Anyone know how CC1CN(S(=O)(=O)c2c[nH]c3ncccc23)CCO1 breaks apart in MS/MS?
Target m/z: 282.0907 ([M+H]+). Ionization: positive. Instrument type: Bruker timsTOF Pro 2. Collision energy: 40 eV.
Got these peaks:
Tall (over 30%): 118.0529 [C7H6N2+], 119.0604 [C7H7N2+], 135.0557 | Medium (5 to 30%): 92.0494, 100.0755 [C5H10NO+], 133.0400, 183.0223 [C7H7N2O2S+] | Short (up to 5%): 91.0418, 117.0450 [C7H5N2+], 165.0118 [C7H5N2OS+], 166.0186, 181.0072 [C7H5N2O2S+]
